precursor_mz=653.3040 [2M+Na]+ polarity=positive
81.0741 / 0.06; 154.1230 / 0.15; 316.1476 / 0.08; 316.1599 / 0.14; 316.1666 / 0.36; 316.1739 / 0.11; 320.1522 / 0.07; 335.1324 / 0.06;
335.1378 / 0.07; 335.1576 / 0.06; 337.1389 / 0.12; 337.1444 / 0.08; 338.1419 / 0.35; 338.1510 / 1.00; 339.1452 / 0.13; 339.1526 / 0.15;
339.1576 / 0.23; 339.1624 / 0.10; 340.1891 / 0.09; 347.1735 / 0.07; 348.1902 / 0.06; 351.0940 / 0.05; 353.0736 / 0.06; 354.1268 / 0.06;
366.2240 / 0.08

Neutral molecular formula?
C17H21N3O3
Can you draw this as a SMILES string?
C1(c2nc(-c3cccc(C(=O)N(C)C)c3)no2)CC(OCC)C1
MS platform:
Bruker timsTOF Pro 2
Collision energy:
stepped 20/40/60 eV
CCS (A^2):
263.5
